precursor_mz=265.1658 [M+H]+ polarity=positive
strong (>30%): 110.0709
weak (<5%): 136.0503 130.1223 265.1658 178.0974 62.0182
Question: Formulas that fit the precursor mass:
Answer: C13H20N4O2 (-0.4 ppm), C8H21ClN8 (+2.9 ppm), C12H24O6 (+4.7 ppm), C10H21FN4O3 (-4.7 ppm); 5 CHNOPSFCl formulas within 5 ppm
Question: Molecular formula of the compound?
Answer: C13H20N4O2
Question: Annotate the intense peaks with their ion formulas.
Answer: 110.0709 C5H8N3+
Question: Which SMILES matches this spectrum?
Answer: N(C(=O)NC(C)C1CCOCC1)c1ccnc(C)n1
Question: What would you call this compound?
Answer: 3-(2-methylpyrimidin-4-yl)-1-[1-(oxan-4-yl)ethyl]urea
Question: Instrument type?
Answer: Orbitrap ID-X
Question: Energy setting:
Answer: NCE 20%
